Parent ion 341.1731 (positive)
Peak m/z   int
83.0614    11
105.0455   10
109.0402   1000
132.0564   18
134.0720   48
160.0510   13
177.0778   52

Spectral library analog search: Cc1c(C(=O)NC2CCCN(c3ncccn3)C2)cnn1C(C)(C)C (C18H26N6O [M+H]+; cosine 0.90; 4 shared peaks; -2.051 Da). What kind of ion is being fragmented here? [M+H]+. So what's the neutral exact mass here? 340.1648. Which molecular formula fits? C17H20N6O2. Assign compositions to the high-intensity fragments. 177.0778 C8H9N4O+, 134.0720 C7H8N3+, 109.0402 C5H5N2O+. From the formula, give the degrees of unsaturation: 11. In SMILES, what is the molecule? CCC(C)n1nc(C(=O)Nc2nc3cc(C(N)=O)ccc3[nH]2)cc1C. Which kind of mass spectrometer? Bruker timsTOF Pro 2. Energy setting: 60 eV. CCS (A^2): 193.0.
